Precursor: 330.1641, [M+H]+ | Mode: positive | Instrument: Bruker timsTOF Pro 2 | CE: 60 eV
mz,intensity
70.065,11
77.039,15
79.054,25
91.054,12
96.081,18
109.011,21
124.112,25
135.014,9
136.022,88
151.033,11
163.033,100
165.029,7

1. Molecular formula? C18H23N3OS
2. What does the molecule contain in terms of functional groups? amide, aniline nitrogen, benzene ring, pyrrolidine, thiazole
3. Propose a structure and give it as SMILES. CCC(=O)N1CCCC1C1CCCN1c1nc2ccccc2s1
